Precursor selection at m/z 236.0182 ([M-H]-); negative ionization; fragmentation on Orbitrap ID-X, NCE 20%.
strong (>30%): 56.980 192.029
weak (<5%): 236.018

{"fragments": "192.029 C10H7FNS-", "formula": "C11H8FNO2S", "groups": "carboxylic acid; benzene ring; thiazole; aryl fluoride", "smiles": "O=C(O)c1cnc(Cc2ccc(F)cc2)s1"}
